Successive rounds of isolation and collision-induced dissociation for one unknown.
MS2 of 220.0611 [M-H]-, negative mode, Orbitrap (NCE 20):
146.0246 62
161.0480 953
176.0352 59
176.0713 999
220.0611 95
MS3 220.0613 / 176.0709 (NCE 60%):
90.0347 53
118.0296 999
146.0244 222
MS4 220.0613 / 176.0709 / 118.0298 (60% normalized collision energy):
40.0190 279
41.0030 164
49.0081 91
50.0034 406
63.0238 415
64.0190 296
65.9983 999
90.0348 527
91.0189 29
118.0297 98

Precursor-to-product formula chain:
C11H10NO4-, minus CO2 gives C10H10NO2-, minus C3H6O gives C7H4NO-
Formula	C11H11NO4
Smiles	COc1cc(OC)c2[nH]c(C(=O)O)cc2c1
